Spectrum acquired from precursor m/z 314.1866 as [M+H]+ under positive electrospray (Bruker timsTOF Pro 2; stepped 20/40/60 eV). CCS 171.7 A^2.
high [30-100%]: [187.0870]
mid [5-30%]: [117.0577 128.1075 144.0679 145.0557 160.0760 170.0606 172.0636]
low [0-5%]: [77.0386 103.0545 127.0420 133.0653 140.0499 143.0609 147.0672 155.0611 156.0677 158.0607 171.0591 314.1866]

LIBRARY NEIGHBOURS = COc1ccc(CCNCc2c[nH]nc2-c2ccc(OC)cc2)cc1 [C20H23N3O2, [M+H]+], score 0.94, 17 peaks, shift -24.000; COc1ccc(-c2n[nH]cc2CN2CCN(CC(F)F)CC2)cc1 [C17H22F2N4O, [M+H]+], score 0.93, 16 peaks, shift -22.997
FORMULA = C18H23N3O2
FRAGMENTS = 187.0870 C11H11N2O+; 172.0636 C10H8N2O+; 170.0606 C11H8NO+; 144.0679 C9H8N2+; 143.0609 C9H7N2+; 140.0499 C10H6N+; 128.1075 C7H14NO+; 77.0386 C6H5+
DIAGNOSTIC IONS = 77.0386 = phenyl
GROUPS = methoxy, tertiary amine, benzene ring, morpholine, pyrazole
SMILES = c1[nH]nc(-c2ccc(OC)cc2)c1CN1CCOC(C2CC2)C1
NAME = 2-cyclopropyl-4-{[3-(4-methoxyphenyl)-1H-pyrazol-4-yl]methyl}morpholine
